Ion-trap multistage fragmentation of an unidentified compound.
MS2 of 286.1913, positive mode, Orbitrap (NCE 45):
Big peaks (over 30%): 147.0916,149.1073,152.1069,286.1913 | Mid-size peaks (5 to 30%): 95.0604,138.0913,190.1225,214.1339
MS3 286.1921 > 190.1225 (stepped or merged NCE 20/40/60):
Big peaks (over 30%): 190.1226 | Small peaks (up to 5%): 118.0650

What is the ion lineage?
C17H24N3O+ -(C5H8N2)-> C12H16NO+
What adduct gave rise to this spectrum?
[M+H-H2O]+
Candidate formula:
C17H25N3O2
Give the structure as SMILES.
Cn1nccc1C1OCCC1CN1CC2CC3CC2C1C3O
